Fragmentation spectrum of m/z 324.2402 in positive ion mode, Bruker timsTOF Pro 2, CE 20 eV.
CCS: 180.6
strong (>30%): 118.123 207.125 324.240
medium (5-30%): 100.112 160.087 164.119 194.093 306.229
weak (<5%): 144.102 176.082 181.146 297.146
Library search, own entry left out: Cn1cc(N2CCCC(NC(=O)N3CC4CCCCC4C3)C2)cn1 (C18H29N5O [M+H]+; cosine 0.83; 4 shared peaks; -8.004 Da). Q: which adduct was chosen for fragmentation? [M+H]+. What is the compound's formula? C16H29N5O2. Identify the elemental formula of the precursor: C16H30N5O2+. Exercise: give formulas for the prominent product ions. 306.229 C16H28N5O+; 207.125 C10H15N4O+; 164.119 C9H14N3+; 160.087 C9H10N3+; 118.123 C6H16NO+. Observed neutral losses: H2O (water) to 306.229. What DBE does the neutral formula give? 5. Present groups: alcohol, urea, piperidine, pyrazole. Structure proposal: N(C(=O)N(CC)CC(C)(C)O)C1CCCN(c2cnn(C)c2)C1.
